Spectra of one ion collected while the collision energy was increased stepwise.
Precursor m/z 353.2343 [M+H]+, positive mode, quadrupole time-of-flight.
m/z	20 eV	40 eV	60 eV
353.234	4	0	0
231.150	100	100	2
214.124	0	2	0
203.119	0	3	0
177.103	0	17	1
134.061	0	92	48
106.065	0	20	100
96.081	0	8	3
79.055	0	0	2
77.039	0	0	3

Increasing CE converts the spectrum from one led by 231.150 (C14H19N2O+) to one led by 106.065 (C7H8N+).
{"fragments": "231.150 C14H19N2O+; 177.103 C10H13N2O+; 134.061 C8H8NO+; 106.065 C7H8N+", "formula": "C21H28N4O", "smiles": "CN(Cc1ccccn1)C1CCCN(Cc2ccc(C(N)=O)cc2)CC1"}
